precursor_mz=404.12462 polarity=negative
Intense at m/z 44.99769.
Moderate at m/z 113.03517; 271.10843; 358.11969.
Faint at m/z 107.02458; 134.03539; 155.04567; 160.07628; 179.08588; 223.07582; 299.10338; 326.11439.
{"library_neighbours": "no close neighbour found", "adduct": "[M+HCOO]-", "formula": "C21H17N3O3", "smiles": "O=C(NCc1ncccn1)c1ccc2c(c1)CC(c1ccccc1)OC2=O", "name": "1-oxo-3-phenyl-N-[(pyrimidin-2-yl)methyl]-3,4-dihydro-1H-2-benzopyran-6-carboxamide", "instrument": "Orbitrap ID-X", "collision_energy": "stepped or merged NCE 15/20/60"}
